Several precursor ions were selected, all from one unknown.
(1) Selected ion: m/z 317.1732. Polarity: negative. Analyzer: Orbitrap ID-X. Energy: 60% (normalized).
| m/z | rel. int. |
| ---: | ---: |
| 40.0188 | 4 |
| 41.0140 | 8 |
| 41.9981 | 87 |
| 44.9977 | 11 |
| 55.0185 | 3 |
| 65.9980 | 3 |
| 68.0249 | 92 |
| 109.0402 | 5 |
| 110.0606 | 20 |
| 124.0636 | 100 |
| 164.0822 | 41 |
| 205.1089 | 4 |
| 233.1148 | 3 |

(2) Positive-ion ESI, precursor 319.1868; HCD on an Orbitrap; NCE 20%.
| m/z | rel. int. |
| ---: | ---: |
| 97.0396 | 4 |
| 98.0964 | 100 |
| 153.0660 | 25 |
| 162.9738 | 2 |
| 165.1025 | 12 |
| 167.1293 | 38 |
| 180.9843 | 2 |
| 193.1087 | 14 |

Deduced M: 318.1805 from 317.1732 as [M-H]-; 318.1795 from 319.1868 as [M+H]+.
Question: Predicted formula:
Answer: C15H22N6O2
Question: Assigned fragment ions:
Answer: from the [M+H]+ precursor, 193.1087 C9H13N4O+; 167.1293 C8H15N4+; 153.0660 C7H9N2O2+; 98.0964 C6H12N+; 97.0396 C4H5N2O+
Question: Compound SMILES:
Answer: CC(C)c1cc(NC(=O)N2CCC(Cn3ccnn3)CC2)no1
